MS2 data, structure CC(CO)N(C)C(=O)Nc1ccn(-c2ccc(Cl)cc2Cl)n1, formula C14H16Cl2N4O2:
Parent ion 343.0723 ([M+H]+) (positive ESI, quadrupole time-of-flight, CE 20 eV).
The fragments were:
- (72.0811; 0.06) = C4H10N+
- (90.0917; 0.62) = C4H12NO+
- (116.0713; 0.06) = C5H10NO2+
- (228.0098; 0.81) = C9H8Cl2N3+
- (253.9892; 1.00) = C10H6Cl2N3O+
- (285.0317; 0.05) = C11H11Cl2N4O+
- (325.0641; 0.04) = C14H15Cl2N4O+
- (343.0736; 0.61) = C14H17Cl2N4O2+
Collision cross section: 179.9
